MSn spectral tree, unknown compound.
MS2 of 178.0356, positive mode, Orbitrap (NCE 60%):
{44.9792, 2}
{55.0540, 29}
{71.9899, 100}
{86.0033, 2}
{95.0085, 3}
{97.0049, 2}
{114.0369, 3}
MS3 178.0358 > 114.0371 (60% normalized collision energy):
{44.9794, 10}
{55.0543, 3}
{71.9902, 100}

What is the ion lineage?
C6H12NOS2+ -(CH4OS)-> C5H8NS+
{"adduct": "[M+H]+", "formula": "C6H11NOS2", "class": "Organosulfur compounds > Sulfoxides", "smiles": "C[S+]([O-])CCCCN=C=S", "name": "4-Methylsulfinylbutyl isothiocyanate"}
